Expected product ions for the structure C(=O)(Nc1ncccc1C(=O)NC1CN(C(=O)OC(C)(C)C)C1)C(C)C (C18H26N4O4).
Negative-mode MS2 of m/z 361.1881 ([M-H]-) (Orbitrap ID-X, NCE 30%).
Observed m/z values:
41.9979 = 100 (CNO-) | 287.1130 = 68 (C14H15N4O3-) | 187.0611 = 57 (C9H7N4O-) | 188.0815 = 36 (C10H10N3O-) | 73.0651 = 23 (C4H9O-) | 244.1070 = 20 (C13H14N3O2-) | 57.0339 = 13 (C3H5O-) | 191.0925 = 10 (C9H11N4O-) | 261.1336 = 8 (C13H17N4O2-) | 185.0448 = 7
